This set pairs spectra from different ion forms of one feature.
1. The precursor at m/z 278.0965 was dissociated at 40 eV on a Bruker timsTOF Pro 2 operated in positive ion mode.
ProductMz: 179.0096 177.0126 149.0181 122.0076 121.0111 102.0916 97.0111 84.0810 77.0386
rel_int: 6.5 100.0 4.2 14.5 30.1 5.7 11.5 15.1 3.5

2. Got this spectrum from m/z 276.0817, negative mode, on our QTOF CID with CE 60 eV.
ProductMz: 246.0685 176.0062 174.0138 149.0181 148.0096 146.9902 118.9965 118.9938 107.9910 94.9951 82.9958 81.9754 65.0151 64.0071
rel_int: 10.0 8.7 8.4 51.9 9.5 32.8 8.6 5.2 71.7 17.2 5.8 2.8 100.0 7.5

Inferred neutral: 277.0892 from 278.0965 as [M+H]+; 277.0890 from 276.0817 as [M-H]-
{"formula": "C13H15N3O2S", "fragments": "from the [M+H]+ precursor, 177.0126 C8H5N2OS+; 149.0181 C7H5N2S+; 102.0916 C5H12NO+; 84.0810 C5H10N+", "smiles": "O=C(c1cc(-c2cccs2)n[nH]1)N1CCCC1CO", "name": "{1-[3-(thiophen-2-yl)-1H-pyrazole-5-carbonyl]pyrrolidin-2-yl}methanol"}
